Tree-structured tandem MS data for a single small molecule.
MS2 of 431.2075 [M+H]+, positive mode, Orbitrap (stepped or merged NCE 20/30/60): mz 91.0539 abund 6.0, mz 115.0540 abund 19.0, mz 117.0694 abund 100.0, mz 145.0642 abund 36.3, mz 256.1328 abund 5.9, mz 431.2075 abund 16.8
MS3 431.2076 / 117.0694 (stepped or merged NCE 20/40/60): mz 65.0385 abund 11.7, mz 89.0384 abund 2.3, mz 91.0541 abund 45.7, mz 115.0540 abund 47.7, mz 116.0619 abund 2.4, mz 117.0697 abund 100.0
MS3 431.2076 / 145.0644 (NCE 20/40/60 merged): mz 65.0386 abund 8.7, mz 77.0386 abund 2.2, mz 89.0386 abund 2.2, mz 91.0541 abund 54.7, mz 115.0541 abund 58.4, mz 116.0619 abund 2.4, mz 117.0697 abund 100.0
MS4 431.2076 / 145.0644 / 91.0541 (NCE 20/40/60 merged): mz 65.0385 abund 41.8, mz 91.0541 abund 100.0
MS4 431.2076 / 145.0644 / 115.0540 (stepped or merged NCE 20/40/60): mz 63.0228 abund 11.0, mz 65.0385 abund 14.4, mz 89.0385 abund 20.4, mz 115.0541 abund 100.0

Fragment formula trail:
C25H27N4O3+, minus C16H18N4O3 gives C9H9+
C25H27N4O3+, minus C15H18N4O2 gives C10H9O+, minus C3H2O gives C7H7+
C25H27N4O3+, minus C15H18N4O2 gives C10H9O+, minus CH2O gives C9H7+
Question: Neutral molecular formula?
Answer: C25H26N4O3
Question: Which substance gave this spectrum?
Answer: N-(4-{5-[1-(1-PHENYLCYCLOPROPANECARBONYL)PIPERIDIN-4-YL]-1,2,4-OXADIAZOL-3-YL}PHENYL)ACETAMIDE
Question: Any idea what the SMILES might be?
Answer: c1(-c2noc(C3CCN(C(=O)C4(c5ccccc5)CC4)CC3)n2)ccc(NC(C)=O)cc1
